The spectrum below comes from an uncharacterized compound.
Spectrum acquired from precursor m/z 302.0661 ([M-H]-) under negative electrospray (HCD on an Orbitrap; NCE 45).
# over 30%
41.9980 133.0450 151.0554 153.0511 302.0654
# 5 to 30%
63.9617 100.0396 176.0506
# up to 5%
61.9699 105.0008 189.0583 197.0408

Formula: C13H15F2NO3S
Smiles: CCCS(=O)(=O)NC(=O)c1cc(C2CC2)c(F)cc1F
